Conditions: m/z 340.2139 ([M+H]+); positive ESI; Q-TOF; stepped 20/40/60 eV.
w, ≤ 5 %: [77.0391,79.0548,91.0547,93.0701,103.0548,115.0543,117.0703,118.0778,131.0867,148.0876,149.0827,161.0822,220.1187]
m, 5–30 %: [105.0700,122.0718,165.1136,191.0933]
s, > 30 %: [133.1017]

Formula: C19H25N5O
Smiles: c1ccnc(N2CCN(C(=O)NCc3c(C)cc(C)cc3C)CC2)n1
